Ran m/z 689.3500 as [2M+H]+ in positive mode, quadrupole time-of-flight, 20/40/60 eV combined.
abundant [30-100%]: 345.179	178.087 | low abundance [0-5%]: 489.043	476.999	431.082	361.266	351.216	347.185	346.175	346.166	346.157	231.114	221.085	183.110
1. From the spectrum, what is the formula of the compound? C17H23F3N2O2
2. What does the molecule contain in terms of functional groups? amide; methoxy; secondary amine; benzene ring; trifluoromethyl
3. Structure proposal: COc1ccc(CNC2CCCC(C(F)(F)F)C2)cc1NC(C)=O
